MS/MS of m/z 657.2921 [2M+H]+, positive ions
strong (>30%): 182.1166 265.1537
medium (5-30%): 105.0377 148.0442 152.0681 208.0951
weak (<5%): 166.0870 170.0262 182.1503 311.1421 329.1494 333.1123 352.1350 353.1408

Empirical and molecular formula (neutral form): C13H23F3N2O2S
Canonical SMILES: CC(CS(C)=O)NC(=O)N1CCC(C(F)(F)F)C(C)(C)C1
Which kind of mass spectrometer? Bruker timsTOF Pro 2
CE: 60 eV
Collision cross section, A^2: 241.8
